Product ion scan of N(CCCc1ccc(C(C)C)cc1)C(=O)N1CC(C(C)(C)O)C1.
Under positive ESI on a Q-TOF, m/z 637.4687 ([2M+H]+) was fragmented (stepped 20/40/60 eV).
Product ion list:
LARGE (>30%): 319.2390. MEDIUM (5-30%): 98.0967, 116.1077, 301.2281. SMALL (<5%): 69.0702, 233.1652.
